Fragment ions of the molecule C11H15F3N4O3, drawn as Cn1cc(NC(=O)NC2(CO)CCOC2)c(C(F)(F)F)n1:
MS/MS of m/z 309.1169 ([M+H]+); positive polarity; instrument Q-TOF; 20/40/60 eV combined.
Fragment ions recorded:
| m/z | rel. int. | ion |
|---|---|---|
| 71.049 | 185 | C4H7O+ |
| 83.049 | 233 | C5H7O+ |
| 101.060 | 229 | C5H9O2+ |
| 118.087 | 999 | C5H12NO2+ |
| 149.046 | 312 |  |
| 166.059 | 172 | C5H7F3N3+ |
| 172.032 | 328 | C6H4F2N3O+ |
| 309.118 | 994 | C11H16F3N4O3+ |
CCS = 160.2
